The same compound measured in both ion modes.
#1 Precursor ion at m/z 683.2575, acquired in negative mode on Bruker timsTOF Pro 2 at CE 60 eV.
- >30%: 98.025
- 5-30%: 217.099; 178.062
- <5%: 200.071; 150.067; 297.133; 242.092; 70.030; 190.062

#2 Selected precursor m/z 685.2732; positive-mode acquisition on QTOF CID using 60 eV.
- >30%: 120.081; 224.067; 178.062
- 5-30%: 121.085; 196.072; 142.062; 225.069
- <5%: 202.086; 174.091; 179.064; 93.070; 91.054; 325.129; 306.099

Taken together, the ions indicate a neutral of 342.1324 from 683.2575 as [2M-H]-, 342.1330 from 685.2732 as [2M+H]+.
{"formula": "C17H18N4O4", "fragments": "from the [2M-H]- precursor, 217.099 C12H13N2O2-; 200.071 C12H10NO2-; 178.062 C8H8N3O2-; 98.025 C4H4NO2-", "smiles": "Cc1ccc(N2CC(C(=O)Nc3ccn(CC(=O)O)n3)CC2=O)cc1"}
